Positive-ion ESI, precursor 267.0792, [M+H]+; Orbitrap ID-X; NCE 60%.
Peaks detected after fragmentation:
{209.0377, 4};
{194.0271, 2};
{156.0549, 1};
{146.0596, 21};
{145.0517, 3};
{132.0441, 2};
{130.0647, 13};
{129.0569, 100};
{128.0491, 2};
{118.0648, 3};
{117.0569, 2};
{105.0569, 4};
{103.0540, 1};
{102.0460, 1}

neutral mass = 266.0725
fragments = 209.0377 C9H9N2O2S+, 130.0647 C9H8N+, 129.0569 C9H7N+
formula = C12H14N2O3S
rdbe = 7
groups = methoxy; sulfonamide; benzene ring; pyridine
smiles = COCCNS(=O)(=O)c1cccc2cnccc12
name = N-(2-methoxyethyl)isoquinoline-5-sulfonamide
